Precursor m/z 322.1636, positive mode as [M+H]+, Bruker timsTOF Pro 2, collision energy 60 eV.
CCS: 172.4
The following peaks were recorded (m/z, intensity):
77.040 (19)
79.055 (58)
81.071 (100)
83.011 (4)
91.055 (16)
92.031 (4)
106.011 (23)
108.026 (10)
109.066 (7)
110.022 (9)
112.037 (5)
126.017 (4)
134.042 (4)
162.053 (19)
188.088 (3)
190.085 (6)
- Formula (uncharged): C15H22F3NO3
- Chemical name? (1r,4r)-4-[(cyclobutylmethyl)(2,2,2-trifluoroethyl)carbamoyl]cyclohexane-1-carboxylic acid
- Best-matching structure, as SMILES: O=C(O)C1CCC(C(=O)N(CC2CCC2)CC(F)(F)F)CC1
